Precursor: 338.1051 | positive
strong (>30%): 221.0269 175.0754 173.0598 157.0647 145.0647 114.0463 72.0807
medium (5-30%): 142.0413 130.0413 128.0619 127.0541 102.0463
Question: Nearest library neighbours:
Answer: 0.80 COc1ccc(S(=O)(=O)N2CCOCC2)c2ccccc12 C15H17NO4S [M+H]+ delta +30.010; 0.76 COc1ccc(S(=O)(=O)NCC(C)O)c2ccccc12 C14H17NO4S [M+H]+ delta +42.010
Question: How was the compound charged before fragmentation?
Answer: [M+H]+
Question: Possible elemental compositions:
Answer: C9H14ClF2N9O (+0.1 ppm), C16H19NO5S (-1.7 ppm), C8H18ClF2N5O5 (+4.1 ppm), C20H11N5O (+4.3 ppm), C11H22F3NO3S2 (-4.4 ppm); 36 CHNOPSFCl formulas within 5 ppm
Question: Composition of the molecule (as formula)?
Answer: C16H19NO5S
Question: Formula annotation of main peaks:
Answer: 221.0269 C11H9O3S+; 157.0647 C11H9O+; 72.0807 C4H10N+
Question: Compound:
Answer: (2R)-2-(4-methoxynaphthalene-1-sulfonamido)-3-methylbutanoic acid
Question: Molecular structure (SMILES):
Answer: COc1ccc(S(=O)(=O)NC(C(=O)O)C(C)C)c2ccccc12
Question: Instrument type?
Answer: Orbitrap ID-X, MSn scans merged into one pseudo-MS2
Question: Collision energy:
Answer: NCE 15/20/40/60 merged
